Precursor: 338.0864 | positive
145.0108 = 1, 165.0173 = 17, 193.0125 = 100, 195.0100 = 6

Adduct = [M+H]+
Formula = C16H16FNO4S
Precursor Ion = C16H17FNO4S+
Fragments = 193.0125 C10H6FOS+; 165.0173 C9H6FS+
Smiles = Cc1c(C(=O)N2CCOC(CC(=O)O)C2)sc2ccc(F)cc12
Name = 2-[4-(5-fluoro-3-methyl-1-benzothiophene-2-carbonyl)morpholin-2-yl]acetic acid
Instrument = Bruker timsTOF Pro 2
Collision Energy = 40 eV
Ccs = 173.5
